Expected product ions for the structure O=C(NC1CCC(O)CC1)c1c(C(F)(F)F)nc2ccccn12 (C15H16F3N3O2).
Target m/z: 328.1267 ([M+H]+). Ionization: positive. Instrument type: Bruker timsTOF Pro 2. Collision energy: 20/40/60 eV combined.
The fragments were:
strong (>30%): 167.042 187.049 [C8H6F3N2+] 328.127 [C15H17F3N3O2+]
medium (5-30%): 230.055 [C9H7F3N3O+]
weak (<5%): 140.031 170.035 [C9H4N3O+]
Collision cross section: 173.1
